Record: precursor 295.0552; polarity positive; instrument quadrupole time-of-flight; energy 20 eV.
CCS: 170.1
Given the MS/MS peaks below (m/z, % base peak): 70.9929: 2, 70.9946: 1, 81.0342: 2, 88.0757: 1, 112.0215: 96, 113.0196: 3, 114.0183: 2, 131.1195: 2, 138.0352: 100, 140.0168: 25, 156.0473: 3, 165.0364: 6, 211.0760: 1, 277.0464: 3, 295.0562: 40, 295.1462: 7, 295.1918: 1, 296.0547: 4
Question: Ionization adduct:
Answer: [M+H]+
Question: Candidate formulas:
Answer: C13H11FN2O3S (+1.6 ppm), C10H18ClF3S2 (-3.8 ppm), C10H10ClF3N4O (-5.4 ppm); 67 CHNOPSFCl formulas within 10 ppm
Question: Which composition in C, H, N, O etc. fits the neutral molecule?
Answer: C13H11FN2O3S
Question: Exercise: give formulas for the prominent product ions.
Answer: 277.0464 C13H10FN2O2S+, 140.0168 C6H6NOS+, 138.0352 C7H5FNO+, 112.0215 C5H6NS+
Question: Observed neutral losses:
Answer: H2O (water) to 277.0464
Question: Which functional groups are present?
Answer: carboxylic acid, amide, benzene ring, thiazole, aryl fluoride
Question: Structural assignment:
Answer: Cc1nc(CC(=O)Nc2ccc(C(=O)O)c(F)c2)cs1
Question: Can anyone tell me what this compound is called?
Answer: 2-fluoro-4-[2-(2-methyl-1,3-thiazol-4-yl)acetamido]benzoic acid
